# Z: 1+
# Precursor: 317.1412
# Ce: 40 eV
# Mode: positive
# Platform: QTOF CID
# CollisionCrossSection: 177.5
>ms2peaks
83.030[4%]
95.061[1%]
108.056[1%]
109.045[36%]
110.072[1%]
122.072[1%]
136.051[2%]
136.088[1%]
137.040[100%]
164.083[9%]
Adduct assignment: [M+H]+. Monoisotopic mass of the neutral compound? 316.1336. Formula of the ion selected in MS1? C16H18FN4O2+. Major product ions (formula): 137.040 C8H6FO+; 109.045 C7H6F+. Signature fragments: 109.045 = fluorobenzyl. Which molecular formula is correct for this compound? C16H17FN4O2. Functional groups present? amide, lactam, benzene ring, pyrazole, aryl fluoride. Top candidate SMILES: C1CN(c2cnn(C)c2)C(=O)C1NC(=O)c1ccc(F)c(C)c1. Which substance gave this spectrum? 4-fluoro-3-methyl-N-[1-(1-methyl-1H-pyrazol-4-yl)-2-oxopyrrolidin-3-yl]benzamide.
